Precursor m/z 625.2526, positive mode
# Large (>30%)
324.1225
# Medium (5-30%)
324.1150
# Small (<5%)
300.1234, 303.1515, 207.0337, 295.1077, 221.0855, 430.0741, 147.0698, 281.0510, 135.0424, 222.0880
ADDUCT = [2M+Na]+
FORMULA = C17H19NO4
SMILES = COc1ccccc1C(=O)N1CCOCC1c1ccc(C)o1
INSTRUMENT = Bruker timsTOF Pro 2
COLLISION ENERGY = 20/40/60 eV combined
CCS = 234.8
